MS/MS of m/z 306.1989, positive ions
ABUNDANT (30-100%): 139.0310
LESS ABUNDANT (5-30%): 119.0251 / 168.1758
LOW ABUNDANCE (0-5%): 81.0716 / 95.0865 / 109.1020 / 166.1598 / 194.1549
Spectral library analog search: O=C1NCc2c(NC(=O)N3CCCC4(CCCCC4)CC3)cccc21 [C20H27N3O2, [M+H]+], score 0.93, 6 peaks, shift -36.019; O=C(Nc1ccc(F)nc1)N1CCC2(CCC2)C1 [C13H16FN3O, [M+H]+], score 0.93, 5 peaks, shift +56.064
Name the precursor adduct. [M+H]+
Neutral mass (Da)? 305.1903
Which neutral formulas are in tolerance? C16H29ClFNO (-1.8 ppm), C17H27N3S (-3.1 ppm), C17H24FN3O (+4.2 ppm), C16H32ClNS (-9.1 ppm), C10H21F2N9 (+9.3 ppm); 13 CHNOPSFCl formulas within 10 ppm
What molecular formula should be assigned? C17H24FN3O
Propose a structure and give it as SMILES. CC1CCN(C(=O)Nc2ccc(F)nc2)CC12CCCCC2
Instrument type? Bruker timsTOF Pro 2
CE: 40 eV
